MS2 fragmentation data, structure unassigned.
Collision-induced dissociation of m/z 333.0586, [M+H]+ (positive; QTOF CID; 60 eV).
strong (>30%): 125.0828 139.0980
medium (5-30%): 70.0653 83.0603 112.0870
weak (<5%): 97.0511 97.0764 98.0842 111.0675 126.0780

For [M+H]+ the neutral molecule weighs 333.0586 - 1.0073 = 332.0513.
Formula: C12H14ClFN4O2S, +1.0 ppm, RDBE 7 (one of 106 candidates at 10 ppm).
Peak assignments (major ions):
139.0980 C6H11N4+, loss of C6H4ClFO2S
112.0870 C5H10N3+, loss of C7H5ClFNO2S
Assigned: 2-chloro-5-fluoro-N-[1-methyl-3-(propan-2-yl)-1H-1,2,4-triazol-5-yl]benzene-1-sulfonamide / C12H14ClFN4O2S / CC(C)c1nc(NS(=O)(=O)c2cc(F)ccc2Cl)n(C)n1
